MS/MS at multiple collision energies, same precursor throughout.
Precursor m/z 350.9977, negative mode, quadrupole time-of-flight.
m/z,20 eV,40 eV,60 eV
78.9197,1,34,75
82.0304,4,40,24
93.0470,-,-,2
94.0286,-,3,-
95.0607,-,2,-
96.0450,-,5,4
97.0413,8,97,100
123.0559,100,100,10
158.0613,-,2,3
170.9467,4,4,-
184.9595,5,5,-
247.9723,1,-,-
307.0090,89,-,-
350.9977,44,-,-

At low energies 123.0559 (C6H7N2O-) dominates the spectrum; 97.0413 (C4H5N2O-) does so at high energies.
{"adduct": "[M-H]-", "fragments": "307.0090 C13H12BrN2O2-; 123.0559 C6H7N2O-; 97.0413 C4H5N2O-; 82.0304 C4H4NO-; 78.9197 Br-", "formula": "C14H13BrN2O4", "smiles": "O1CCN(Cc2nc(C(=O)O)co2)Cc2ccc(Br)cc21", "name": "2-[(8-bromo-2,3,4,5-tetrahydro-1,4-benzoxazepin-4-yl)methyl]-1,3-oxazole-4-carboxylic acid"}
